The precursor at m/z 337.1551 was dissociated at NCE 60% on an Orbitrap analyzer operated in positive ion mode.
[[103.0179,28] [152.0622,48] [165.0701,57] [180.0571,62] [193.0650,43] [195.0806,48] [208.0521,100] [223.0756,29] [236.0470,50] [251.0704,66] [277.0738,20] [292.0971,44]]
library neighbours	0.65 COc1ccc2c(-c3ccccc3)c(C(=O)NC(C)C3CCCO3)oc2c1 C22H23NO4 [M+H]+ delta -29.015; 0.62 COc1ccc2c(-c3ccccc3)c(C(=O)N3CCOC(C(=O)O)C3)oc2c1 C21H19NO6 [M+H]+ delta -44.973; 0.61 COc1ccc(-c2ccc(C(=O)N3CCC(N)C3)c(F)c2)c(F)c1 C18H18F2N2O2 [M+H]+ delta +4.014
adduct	[M+H]+
neutral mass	336.1474
formula	C20H20N2O3
class	Organooxygen compounds / Carbonyl compounds
smiles	COc1ccc2occ(C(=O)c3ccc(N=C(C)N(C)C)cc3)c2c1
